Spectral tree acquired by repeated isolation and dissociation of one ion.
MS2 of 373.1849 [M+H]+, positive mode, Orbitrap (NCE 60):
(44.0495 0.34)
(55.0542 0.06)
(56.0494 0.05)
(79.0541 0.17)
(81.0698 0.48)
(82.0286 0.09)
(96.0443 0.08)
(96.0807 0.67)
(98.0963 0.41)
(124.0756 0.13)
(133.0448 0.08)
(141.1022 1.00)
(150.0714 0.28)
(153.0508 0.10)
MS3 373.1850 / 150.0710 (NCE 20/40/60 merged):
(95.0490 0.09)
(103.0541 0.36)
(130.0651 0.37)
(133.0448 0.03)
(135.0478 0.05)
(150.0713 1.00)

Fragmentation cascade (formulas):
C17H24F3N4O2+, minus C8H15F2N3O2 gives C9H9FN+
Provide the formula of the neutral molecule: C17H23F3N4O2. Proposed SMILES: NC(=O)NCC1CCCN(C(=O)NCCc2ccccc2C(F)(F)F)C1.
